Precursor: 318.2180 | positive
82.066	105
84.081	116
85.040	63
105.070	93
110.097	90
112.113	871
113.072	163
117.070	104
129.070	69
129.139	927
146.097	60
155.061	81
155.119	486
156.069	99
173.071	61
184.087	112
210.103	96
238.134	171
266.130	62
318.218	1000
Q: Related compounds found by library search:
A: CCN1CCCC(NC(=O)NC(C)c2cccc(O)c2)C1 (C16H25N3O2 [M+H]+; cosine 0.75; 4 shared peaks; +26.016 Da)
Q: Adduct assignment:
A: [M+H]+
Q: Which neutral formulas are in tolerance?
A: C18H27N3O2 (+1.2 ppm), C15H28FN3O3 (-2.4 ppm), C8H25F2N9O2 (+2.5 ppm); 12 CHNOPSFCl formulas within 10 ppm
Q: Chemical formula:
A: C18H27N3O2
Q: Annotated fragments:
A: 238.134 C15H16N3+; 155.119 C8H15N2O+; 129.139 C7H17N2+; 117.070 C9H9+; 113.072 C5H9N2O+; 112.113 C7H14N+; 84.081 C5H10N+; 82.066 C5H8N+
Q: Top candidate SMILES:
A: CCN1CC(C)C(NC(=O)NCC2Cc3ccccc3CO2)C1
Q: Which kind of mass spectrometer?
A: Bruker timsTOF Pro 2
Q: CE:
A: stepped 20/40/60 eV
Q: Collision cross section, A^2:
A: 178.5
